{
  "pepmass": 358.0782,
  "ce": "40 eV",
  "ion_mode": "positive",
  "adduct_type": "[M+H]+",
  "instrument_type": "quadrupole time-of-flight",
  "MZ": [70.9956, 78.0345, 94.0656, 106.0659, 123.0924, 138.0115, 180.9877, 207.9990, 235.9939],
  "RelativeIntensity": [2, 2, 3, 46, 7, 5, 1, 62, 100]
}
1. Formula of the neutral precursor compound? C18H16ClN3OS
2. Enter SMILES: O=C(Cc1csc(-c2ccccc2Cl)n1)NCCc1ccccn1
